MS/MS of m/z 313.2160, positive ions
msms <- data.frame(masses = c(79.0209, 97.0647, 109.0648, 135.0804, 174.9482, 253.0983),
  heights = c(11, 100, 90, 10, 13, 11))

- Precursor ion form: [M+H]+
- Formula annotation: C21H28O2
- Composition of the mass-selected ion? C21H29O2+
- Assigned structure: CC(=O)C1=CCC2C3CCC4=CC(=O)CCC4(C)C3CCC12C
- Compound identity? 16-Dehydroprogesterone
- Which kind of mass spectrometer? Orbitrap ID-X
- Collision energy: NCE 30%
